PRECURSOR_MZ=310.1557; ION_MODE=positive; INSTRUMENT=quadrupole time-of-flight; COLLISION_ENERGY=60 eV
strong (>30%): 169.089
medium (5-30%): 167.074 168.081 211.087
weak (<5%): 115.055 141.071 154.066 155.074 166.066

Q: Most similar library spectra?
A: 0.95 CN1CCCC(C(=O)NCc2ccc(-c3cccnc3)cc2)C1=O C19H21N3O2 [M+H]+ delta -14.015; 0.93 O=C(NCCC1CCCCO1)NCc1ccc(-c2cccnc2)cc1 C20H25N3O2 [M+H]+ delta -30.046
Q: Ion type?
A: [M+H]+
Q: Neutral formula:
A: C18H19N3O2
Q: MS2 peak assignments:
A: 211.087 C13H11N2O+, 169.089 C12H11N+, 168.081 C12H10N+, 167.074 C12H9N+, 155.074 C11H9N+, 154.066 C11H8N+
Q: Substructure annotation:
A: amide, lactam, benzene ring, pyridine
Q: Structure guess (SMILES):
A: O=C1NCCCC1C(=O)NCc1ccc(-c2cccnc2)cc1
